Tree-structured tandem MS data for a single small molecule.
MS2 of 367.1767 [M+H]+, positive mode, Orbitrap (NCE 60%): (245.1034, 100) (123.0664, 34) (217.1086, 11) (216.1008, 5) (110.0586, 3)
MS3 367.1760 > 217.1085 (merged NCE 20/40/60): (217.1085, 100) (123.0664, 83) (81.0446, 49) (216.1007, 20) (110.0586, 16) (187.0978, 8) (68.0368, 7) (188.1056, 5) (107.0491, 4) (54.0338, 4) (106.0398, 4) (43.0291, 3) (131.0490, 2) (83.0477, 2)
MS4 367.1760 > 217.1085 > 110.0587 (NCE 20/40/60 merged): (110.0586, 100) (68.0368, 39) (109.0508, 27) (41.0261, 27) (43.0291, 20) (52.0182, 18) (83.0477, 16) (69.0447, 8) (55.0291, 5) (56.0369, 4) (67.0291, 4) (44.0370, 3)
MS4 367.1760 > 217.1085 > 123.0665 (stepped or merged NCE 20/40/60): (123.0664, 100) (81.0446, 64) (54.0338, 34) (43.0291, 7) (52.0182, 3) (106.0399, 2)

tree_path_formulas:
C20H23N4O3+ -(C9H10O2)-> C11H13N4O+ -(C7H7O)-> C4H6N4+
C20H23N4O3+ -(C9H10O2)-> C11H13N4O+ -(C6H6O)-> C5H7N4+
{"formula": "C20H22N4O3", "smiles": "COc1ccc(COc2ccc(Cc3cnc(N)nc3N)cc2OC)cc1"}
